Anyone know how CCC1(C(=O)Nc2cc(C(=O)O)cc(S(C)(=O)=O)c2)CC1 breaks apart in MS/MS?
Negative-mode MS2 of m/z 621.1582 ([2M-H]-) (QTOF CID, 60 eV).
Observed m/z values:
| Peak m/z | I |
| ----- | ----- |
| 266.0857 | 100.0 |
| 78.9860 | 64.3 |
| 186.0934 | 17.8 |
| 187.1011 | 8.5 |
| 310.0752 | 6.9 |
| 203.0914 | 4.3 |
| 63.9635 | 2.7 |
